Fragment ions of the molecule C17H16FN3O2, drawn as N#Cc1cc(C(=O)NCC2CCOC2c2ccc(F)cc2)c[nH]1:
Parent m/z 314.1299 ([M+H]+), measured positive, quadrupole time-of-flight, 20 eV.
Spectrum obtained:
# peak_mz	int	Ion
119.0243	1.000	C6H3N2O+
136.0510	0.093	C6H6N3O+
146.0530	0.033	C10H7F+
148.0511	0.187
161.0766	0.396	C11H10F+
179.0875	0.060	C11H12FO+
314.1300	0.020	C17H17FN3O2+
